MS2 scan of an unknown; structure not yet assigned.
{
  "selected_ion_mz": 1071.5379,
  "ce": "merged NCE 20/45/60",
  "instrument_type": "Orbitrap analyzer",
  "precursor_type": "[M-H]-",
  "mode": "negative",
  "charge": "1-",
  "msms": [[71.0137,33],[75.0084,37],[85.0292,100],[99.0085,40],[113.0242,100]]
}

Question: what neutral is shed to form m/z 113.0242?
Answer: C48H78O19
Question: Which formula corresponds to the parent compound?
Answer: C53H84O22
Question: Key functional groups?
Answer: carboxylic acid; ester; alcohol; glycoside
Question: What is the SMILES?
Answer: CC1OC(OC2C(O)COC(OC3C(OC4CCC5(C)C(CCC6(C)C5CC=C5C7CC(C)(C)CCC7(C(=O)OC7OC(CO)C(O)C(O)C7O)CCC56C)C4(C)C)OC(C(=O)O)C(O)C3O)C2O)C(O)C(O)C1O
